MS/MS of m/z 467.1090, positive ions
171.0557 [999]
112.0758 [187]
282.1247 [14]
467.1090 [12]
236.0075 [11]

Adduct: [M+H]+
Formula: C23H23BrN4O2
Fragments: 171.0557 C10H7N2O+; 112.0758 C6H10NO+
Smiles: Cc1cc(Br)ccc1NC(=O)C1CCN(C(=O)c2cccn2-c2cccnc2)CC1
Name: N-(4-BROMO-2-METHYLPHENYL)-1-[1-(PYRIDIN-3-YL)-1H-PYRROLE-2-CARBONYL]PIPERIDINE-4-CARBOXAMIDE
Instrument: Orbitrap ID-X
Collision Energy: NCE 30
